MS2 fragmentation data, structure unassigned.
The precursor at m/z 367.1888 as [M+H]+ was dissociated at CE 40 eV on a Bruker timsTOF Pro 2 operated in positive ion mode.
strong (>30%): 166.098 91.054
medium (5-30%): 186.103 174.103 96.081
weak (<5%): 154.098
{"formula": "C19H22N6O2", "smiles": "O=C(Cn1nc2n(c1=O)CCCCC2)Nc1ccnn1Cc1ccccc1"}
